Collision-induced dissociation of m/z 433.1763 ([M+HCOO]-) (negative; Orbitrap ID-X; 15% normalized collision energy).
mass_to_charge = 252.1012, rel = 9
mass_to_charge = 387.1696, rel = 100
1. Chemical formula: C24H24N2O3
2. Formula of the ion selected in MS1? C25H25N2O5-
3. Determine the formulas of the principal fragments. 387.1696 C24H23N2O3-
4. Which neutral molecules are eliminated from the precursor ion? CH2O2 (formic acid from the adduct) to 387.1696
5. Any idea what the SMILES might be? COc1ccc(NC(=O)C(Cc2ccccc2)NC(=O)c2ccc(C)cc2)cc1
